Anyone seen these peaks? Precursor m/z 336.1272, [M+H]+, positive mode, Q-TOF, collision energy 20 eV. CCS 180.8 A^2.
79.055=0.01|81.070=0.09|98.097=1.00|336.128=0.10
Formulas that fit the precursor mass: C14H22FNO5S (-1.0 ppm), C17H21NO4S (+2.4 ppm), C11H23F2NO6S (-4.5 ppm), C13H14F5N5 (+8.9 ppm); 60 CHNOPSFCl formulas within 10 ppm. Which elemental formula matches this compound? C17H21NO4S. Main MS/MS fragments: 98.097 C6H12N+, 81.070 C6H9+. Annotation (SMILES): COc1ccc(S(=O)(=O)NC2CCCCC2O)c2ccccc12.
